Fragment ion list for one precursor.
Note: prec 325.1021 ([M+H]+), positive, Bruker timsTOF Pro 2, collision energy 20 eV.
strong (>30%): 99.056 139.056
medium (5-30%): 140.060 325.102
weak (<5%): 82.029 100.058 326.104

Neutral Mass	324.0944
Precursor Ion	C15H18FN2O3S+
Fragments	139.056 C8H8FO+, 99.056 C4H7N2O+
Formula	C15H17FN2O3S
Rdbe	8
Groups	amide, methoxy, thioether, benzene ring, aryl fluoride
Smiles	COc1ccc(CSC(C)C(=O)Nc2cc(C)no2)cc1F
